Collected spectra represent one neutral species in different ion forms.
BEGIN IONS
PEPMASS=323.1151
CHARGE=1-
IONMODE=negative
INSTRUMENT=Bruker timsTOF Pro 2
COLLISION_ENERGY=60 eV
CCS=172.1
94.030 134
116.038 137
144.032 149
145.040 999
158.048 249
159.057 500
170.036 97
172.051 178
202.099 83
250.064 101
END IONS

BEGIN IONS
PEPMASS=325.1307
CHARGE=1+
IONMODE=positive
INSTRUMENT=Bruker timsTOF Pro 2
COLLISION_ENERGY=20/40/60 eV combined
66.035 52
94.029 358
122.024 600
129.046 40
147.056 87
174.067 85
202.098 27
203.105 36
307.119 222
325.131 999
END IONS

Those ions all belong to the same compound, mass 324.1224 from 323.1151 as [M-H]-, 324.1234 from 325.1307 as [M+H]+.
{"formula": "C17H16N4O3", "fragments": "from the [M-H]- precursor, 172.051 C9H6N3O-, 159.057 C9H7N2O-, 158.048 C9H6N2O-, 145.040 C8H5N2O-, 144.032 C8H4N2O-", "smiles": "CCN(Cc1nc2ccccc2c(=O)[nH]1)C(=O)c1cc[nH]c(=O)c1", "name": "N-ethyl-2-oxo-N-[(4-oxo-3,4-dihydroquinazolin-2-yl)methyl]-1,2-dihydropyridine-4-carboxamide"}
